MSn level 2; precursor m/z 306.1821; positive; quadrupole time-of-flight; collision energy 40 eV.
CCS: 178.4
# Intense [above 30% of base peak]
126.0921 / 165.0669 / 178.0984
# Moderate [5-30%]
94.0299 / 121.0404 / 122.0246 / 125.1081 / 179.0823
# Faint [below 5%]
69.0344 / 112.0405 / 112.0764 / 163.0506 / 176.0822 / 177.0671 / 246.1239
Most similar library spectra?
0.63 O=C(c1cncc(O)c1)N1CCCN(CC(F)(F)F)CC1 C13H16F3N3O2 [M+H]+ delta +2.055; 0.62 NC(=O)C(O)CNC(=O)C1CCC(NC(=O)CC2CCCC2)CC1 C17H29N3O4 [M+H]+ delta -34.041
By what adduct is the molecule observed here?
[M+H]+
Formula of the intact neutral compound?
C16H23N3O3
Annotate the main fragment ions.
179.0823 C9H11N2O2+, 178.0984 C9H12N3O+, 165.0669 C8H9N2O2+, 126.0921 C7H12NO+, 94.0299 C5H4NO+
Detected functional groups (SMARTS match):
amide; lactam; pyridine; piperazine
Which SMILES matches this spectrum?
CC(C)Oc1cccc(C(=O)N2CCN(C)C(=O)C2(C)C)n1
Identify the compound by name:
1,3,3-trimethyl-4-[6-(propan-2-yloxy)pyridine-2-carbonyl]piperazin-2-one
